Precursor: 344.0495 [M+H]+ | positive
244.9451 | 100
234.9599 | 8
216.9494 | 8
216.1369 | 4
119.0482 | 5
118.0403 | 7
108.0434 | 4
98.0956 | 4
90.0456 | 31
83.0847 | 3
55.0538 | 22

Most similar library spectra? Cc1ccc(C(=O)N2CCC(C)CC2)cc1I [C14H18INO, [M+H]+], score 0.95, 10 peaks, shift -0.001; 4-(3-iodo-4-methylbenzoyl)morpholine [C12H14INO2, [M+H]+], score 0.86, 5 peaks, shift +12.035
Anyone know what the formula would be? C14H18INO
Proposed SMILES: N1(C(=O)c2ccc(C)c(I)c2)CCCCCC1
Identify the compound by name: 1-(3-iodo-4-methylbenzoyl)azepane
Instrument: Orbitrap ID-X
CE: NCE 60
